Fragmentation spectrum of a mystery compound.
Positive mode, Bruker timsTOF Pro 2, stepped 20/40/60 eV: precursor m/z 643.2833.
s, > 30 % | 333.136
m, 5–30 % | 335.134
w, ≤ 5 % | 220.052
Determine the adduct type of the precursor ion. [2M+Na]+. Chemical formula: C14H22N4O2S. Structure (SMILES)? CC(C)(C)c1nnc(CNC(=O)NC2CC3CCC2O3)s1. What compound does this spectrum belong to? 3-[(5-tert-butyl-1,3,4-thiadiazol-2-yl)methyl]-1-{7-oxabicyclo[2.2.1]heptan-2-yl}urea.
